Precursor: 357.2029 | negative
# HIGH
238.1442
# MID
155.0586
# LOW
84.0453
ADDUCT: [M+HCOO]-
FORMULA: C16H28N2O4
FRAGMENTS: 238.1442 C13H20NO3-; 155.0586 C7H9NO3-; 84.0453 C4H6NO-
GROUPS: amide, alcohol, piperidine
SMILES: C1N(C(=O)COCC2CCCC2)CCCC1(O)CC(=O)NC
INSTRUMENT: Bruker timsTOF Pro 2
COLLISION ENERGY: 40 eV
CCS: 187.2
